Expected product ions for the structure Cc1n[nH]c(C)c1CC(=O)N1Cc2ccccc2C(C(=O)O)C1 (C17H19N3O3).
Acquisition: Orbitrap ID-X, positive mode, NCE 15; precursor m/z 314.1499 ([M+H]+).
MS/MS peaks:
109.076 [0.081] [C6H9N2+] 132.081 [0.048] [C9H10N+] 137.071 [0.022] [C7H9N2O+] 178.086 [0.162] [C10H12NO2+] 268.145 [0.088] [C16H18N3O+] 314.150 [1.000] [C17H20N3O3+]
